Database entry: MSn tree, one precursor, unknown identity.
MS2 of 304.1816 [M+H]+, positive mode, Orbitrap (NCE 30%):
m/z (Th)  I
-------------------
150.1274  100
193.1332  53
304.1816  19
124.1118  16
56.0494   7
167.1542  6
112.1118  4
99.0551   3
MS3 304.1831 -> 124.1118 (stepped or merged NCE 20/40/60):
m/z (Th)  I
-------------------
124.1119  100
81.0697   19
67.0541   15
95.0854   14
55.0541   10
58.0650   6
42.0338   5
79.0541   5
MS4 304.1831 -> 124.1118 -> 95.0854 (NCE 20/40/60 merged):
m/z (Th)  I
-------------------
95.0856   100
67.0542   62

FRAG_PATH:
C17H23FN3O+ -(C9H9FN2O)-> C8H14N+ -(CH3N)-> C7H11+
1. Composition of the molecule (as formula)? C17H22FN3O
2. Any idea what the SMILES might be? O=C(Nc1ccccc1F)N1CC(N2CC3CCCC3C2)C1
